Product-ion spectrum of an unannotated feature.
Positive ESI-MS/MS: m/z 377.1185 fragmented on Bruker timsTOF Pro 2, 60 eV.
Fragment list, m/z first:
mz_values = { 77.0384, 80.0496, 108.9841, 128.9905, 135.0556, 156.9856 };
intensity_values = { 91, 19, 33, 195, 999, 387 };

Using [M+H]+, the arithmetic 377.1185 - 1.0073 gives 376.1112 Da for M.
Elemental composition C18H18ClFN4O2 (+2.6 ppm, RDBE 11), picked from 135 formulas within 10 ppm.
Interpretation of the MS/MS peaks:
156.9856 C7H3ClFO+, loss of C11H16N4O
135.0556 C7H7N2O+, loss of C11H12ClFN2O
128.9905 C6H3ClF+, loss of C12H16N4O2
108.9841 C6H2Cl+, loss of C12H17FN4O2
77.0384 C6H5+, loss of C12H14ClFN4O2; phenyl
Substructure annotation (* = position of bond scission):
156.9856 *C(=O)c1ccc(F)cc1Cl
135.0556 *C(=O)c1n[nH]c2c1CCC2
128.9905 *c1ccc(F)cc1Cl
108.9841 *c1ccc(*)c(Cl)c1
Conclusion: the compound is O=C(c1ccc(F)cc1Cl)N1CCN(C(=O)c2n[nH]c3c2CCC3)CC1, formula C18H18ClFN4O2.
